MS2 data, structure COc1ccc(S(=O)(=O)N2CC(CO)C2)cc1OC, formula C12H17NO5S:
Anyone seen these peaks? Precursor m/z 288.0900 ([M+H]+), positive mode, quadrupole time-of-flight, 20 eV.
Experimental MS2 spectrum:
70.0656=4% C4H8N+
86.0602=6% C4H8NO+
137.0601=69% C8H9O2+
153.0552=23%
201.0221=100% C8H9O4S+
203.0195=7%
288.0905=46% C12H18NO5S+
